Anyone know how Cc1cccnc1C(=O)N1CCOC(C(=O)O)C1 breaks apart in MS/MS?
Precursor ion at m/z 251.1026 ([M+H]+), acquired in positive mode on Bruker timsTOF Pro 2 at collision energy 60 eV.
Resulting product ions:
92.050: 100 <C6H6N+>
65.039: 12
Collision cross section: 150.4
